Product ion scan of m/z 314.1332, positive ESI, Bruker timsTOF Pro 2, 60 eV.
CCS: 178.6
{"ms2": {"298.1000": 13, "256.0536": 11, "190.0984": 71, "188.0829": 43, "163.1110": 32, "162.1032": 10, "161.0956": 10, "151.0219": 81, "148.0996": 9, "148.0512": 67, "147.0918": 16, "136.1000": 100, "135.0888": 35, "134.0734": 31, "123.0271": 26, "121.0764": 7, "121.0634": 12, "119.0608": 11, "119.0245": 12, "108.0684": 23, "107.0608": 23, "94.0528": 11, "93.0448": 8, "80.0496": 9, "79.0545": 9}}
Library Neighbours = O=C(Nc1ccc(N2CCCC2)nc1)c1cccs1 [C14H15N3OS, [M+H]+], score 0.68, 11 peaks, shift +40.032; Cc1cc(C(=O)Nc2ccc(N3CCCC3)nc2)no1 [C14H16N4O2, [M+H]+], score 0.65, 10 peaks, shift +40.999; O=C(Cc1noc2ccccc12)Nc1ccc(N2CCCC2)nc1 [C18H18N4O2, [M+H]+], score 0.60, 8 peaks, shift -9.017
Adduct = [M+H]+
Candidate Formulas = C16H24ClNOS (-2.5 ppm), C17H19N3OS (+3.3 ppm), C11H21F2N3O3S (-4.0 ppm); 34 CHNOPSFCl formulas within 10 ppm
Formula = C17H19N3OS
Smiles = c1ccc(SC)c(C(=O)Nc2ccc(N3CCCC3)nc2)c1
